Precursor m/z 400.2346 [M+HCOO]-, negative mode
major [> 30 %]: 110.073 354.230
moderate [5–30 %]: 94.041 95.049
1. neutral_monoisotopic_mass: 355.2372
2. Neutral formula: C20H29N5O
3. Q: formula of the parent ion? C21H30N5O3-
4. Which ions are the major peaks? 354.230 C20H28N5O-, 110.073 C5H8N3-, 94.041 C4H4N3-
5. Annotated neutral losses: CH2O2 (formic acid from the adduct) to 354.230
6. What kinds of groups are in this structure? amide; tertiary amine; benzene ring; piperidine
7. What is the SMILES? C(Cn1cnnc1C(C)C)NC(=O)C1CCCCN1Cc1ccccc1
8. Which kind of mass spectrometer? Bruker timsTOF Pro 2
9. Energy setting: 20/40/60 eV combined
10. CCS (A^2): 203.7
